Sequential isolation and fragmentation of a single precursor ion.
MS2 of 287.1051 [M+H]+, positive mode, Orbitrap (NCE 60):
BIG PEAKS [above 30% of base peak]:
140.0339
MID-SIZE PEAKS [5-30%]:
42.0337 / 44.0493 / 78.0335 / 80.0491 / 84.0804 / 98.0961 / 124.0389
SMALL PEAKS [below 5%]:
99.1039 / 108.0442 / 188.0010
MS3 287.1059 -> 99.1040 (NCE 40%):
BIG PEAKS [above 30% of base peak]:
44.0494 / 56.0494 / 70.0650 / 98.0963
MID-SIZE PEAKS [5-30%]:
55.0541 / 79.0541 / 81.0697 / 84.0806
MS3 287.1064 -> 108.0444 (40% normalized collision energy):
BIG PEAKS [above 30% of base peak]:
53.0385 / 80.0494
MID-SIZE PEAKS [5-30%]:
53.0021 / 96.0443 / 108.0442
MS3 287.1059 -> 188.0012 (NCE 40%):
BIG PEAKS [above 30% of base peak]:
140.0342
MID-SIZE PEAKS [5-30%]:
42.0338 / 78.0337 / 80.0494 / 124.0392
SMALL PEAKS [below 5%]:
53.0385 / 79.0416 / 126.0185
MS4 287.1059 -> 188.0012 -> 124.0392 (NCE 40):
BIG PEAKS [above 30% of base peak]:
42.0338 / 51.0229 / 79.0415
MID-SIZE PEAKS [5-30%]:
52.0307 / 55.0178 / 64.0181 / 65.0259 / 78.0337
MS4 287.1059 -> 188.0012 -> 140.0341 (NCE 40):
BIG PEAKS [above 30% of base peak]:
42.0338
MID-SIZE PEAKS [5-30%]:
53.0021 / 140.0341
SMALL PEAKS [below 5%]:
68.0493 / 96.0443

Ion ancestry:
C12H19N2O4S+ -(C6H6NO4S)-> C6H13N+
C12H19N2O4S+ -(C6H13NO3S)-> C6H6NO+
C12H19N2O4S+ -(C6H13N)-> C6H6NO4S+ -(O2S)-> C6H6NO2+
C12H19N2O4S+ -(C6H13N)-> C6H6NO4S+ -(OS)-> C6H6NO3+
Elemental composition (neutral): C12H18N2O4S. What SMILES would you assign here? CC1CCCN(S(=O)(=O)c2cc(C(=O)O)n(C)c2)C1. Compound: 1-METHYL-4-[(3-METHYLPIPERIDIN-1-YL)SULFONYL]-1H-PYRROLE-2-CARBOXYLIC ACID.
